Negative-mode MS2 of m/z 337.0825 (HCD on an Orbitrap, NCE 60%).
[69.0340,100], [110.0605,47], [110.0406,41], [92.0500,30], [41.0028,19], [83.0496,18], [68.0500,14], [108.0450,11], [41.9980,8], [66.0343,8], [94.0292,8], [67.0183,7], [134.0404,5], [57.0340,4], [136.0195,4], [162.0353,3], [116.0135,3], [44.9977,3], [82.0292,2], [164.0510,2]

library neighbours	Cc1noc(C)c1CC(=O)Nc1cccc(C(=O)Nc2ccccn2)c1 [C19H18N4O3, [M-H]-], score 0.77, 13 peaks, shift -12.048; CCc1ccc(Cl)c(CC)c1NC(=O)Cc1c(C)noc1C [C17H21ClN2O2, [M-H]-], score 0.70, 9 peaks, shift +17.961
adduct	[M+HCOO]-
neutral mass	292.0859
formula	C14H13FN2O4
fragments	110.0605 C6H8NO-, 110.0406 C6H5FN-, 92.0500 C6H6N-, 68.0500 C4H6N-, 41.0028 C2HO-
diagnostic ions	41.9980 = cyanate
smiles	Cc1noc(C)c1CC(=O)Nc1ccc(F)c(C(=O)O)c1
